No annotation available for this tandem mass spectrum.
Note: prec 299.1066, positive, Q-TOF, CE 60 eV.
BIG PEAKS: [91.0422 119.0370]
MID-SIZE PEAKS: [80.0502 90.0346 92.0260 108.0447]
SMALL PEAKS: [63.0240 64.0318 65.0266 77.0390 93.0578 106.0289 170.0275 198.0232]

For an [M+H]+ ion, the uncharged species has mass 299.1066 - 1.0073 = 298.0993 Da.
43 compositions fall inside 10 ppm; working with C13H18N2O4S (+2.0 ppm; RDBE 6).
Consistent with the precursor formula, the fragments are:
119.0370 C7H5NO+, loss of C6H14NO3S
108.0447 C6H6NO+, loss of C7H13NO3S
92.0260 C6H4O+, loss of C7H15N2O3S
91.0422 C6H5N+, loss of C7H14NO4S
90.0346 C6H4N+, loss of C7H15NO4S
80.0502 C5H6N+, loss of C8H13NO4S
64.0318 C5H4+, loss of C8H15N2O4S
With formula C13H18N2O4S, the structure that explains the spectrum is CS(=O)(=O)Nc1cccc(C(=O)NCC2CCCO2)c1.
